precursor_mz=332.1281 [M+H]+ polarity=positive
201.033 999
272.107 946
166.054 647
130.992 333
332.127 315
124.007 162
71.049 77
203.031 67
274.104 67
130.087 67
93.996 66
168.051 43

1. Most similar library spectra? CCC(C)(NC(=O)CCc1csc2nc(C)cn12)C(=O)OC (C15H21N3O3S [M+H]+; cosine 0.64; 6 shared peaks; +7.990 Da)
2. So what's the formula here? C13H21N3O5S
3. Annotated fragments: 272.107 C11H18N3O3S+; 201.033 C7H9N2O3S+; 166.054 C5H12NO3S+; 130.992 C3H3N2O2S+; 130.087 C6H12NO2+; 124.007 C2H6NO3S+; 71.049 C4H7O+
4. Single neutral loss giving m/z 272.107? C2H4O2
5. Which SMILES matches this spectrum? CCCN(CC(=O)OC)S(=O)(=O)c1cnn(C2CCOC2)c1
6. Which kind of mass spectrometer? Bruker timsTOF Pro 2
7. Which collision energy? stepped 20/40/60 eV
8. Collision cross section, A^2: 175.5
